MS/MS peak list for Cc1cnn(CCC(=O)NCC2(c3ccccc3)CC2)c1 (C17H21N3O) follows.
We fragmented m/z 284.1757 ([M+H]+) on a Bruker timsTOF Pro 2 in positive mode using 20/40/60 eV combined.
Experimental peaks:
m/z;Abundance (%);ion
83.061;69;C4H7N2+
91.055;70;C7H7+
103.055;42;C8H7+
131.086;56;C10H11+
137.071;100;C7H9N2O+
148.113;86;C10H14N+
202.123;60;C13H16NO+
284.177;20;C17H22N3O+
